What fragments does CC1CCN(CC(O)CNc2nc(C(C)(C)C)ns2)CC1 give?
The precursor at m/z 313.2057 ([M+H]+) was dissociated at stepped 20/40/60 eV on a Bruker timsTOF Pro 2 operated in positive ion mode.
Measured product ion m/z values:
**LARGE [over 30%]** 112.1126 [C7H14N+],313.2062 [C15H29N4OS+]
**MEDIUM [5 to 30%]** 138.1284 [C9H16N+],155.1551 [C9H19N2+],156.1390 [C9H18NO+],170.0754 [C7H12N3S+],196.0907 [C9H14N3S+],214.1014 [C9H16N3OS+]
**SMALL [up to 5%]** 70.0655 [C4H8N+],94.0656 [C6H8N+],96.0811 [C6H10N+],100.1123 [C6H14N+],116.0531,126.1279 [C8H16N+],131.0280,295.1948 [C15H27N4S+]
Ion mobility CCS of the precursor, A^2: 179.1
